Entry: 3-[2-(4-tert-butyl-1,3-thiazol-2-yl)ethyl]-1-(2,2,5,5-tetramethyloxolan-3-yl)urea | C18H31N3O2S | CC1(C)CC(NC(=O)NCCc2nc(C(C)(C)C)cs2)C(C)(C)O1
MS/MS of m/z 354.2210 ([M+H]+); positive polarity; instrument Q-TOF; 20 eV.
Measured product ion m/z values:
[
(168.085, 8) C9H14NS+
(169.134, 3) C9H17N2O+
(185.112, 6) C9H17N2S+
(187.145, 10) C9H19N2O2+
(211.091, 78) C10H15N2OS+
(228.117, 3) C10H18N3OS+
(354.222, 100) C18H32N3O2S+
]
